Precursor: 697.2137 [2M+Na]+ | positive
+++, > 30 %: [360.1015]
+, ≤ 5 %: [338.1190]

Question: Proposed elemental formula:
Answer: C20H16FNO3
Question: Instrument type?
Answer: Bruker timsTOF Pro 2
Question: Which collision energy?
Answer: 20 eV
Question: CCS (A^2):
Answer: 258.9
